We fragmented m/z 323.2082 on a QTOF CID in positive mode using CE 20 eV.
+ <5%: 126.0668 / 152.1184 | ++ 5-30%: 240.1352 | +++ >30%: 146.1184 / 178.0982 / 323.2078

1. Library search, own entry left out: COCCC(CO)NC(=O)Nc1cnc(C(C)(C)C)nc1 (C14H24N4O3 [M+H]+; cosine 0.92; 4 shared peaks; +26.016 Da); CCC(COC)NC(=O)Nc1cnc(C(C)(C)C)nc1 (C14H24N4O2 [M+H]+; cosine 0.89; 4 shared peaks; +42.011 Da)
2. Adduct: [M+H]+
3. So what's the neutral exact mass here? 322.2005
4. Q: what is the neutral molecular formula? C16H26N4O3
5. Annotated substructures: alcohol, urea, pyrimidine
6. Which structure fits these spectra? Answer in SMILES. CC(C)(C)c1ncc(NC(=O)NCC2(CCO)CCOC2)cn1
